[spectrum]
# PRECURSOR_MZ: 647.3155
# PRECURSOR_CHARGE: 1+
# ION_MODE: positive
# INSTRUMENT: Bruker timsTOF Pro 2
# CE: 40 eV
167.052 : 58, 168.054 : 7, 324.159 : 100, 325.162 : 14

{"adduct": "[2M+H]+", "formula": "C17H22FNO4"}
